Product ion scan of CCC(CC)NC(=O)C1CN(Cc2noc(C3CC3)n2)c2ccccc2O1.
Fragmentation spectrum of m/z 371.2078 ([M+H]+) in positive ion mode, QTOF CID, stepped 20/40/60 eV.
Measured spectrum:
86.0967 7% <C5H12N+>, 91.0544 2% <C7H7+>, 93.0336 2% <C6H5O+>, 106.0656 4% <C7H8N+>, 107.0494 3% <C7H7O+>, 120.0447 15% <C7H6NO+>, 133.0521 2%, 134.0606 11% <C8H8NO+>, 146.0604 7% <C9H8NO+>, 147.0570 3% <C8H7N2O+>, 148.0763 40% <C9H10NO+>, 173.0714 3% <C10H9N2O+>, 174.0555 12% <C10H8NO2+>, 191.0820 12% <C10H11N2O2+>, 199.0508 7% <C11H7N2O2+>, 261.1603 100% <C15H21N2O2+>, 286.1551 12%, 303.1819 13% <C16H23N4O2+>, 371.2072 5% <C20H27N4O3+>
CCS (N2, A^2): 184.1
